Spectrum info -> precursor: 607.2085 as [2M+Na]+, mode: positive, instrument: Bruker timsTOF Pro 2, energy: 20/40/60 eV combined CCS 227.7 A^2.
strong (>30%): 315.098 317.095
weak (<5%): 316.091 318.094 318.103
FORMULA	C14H17ClN4O
FRAGMENTS	315.098 C14H17ClN4NaO+
